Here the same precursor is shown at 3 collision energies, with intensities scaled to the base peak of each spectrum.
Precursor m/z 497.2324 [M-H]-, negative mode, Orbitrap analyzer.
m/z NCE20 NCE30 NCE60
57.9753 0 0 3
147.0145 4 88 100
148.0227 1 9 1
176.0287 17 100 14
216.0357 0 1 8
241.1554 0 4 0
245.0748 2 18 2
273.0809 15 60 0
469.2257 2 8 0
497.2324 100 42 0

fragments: 273.0809 C13H13N4OS-; 245.0748 C13H13N2OS-; 176.0287 C8H6N3S-
formula: C25H34N6O3S
smiles: CNC(C)C(=O)NC(C(=O)N1CCCC1C(=O)Nc1snnc1-c1ccccc1)C1CCCCC1
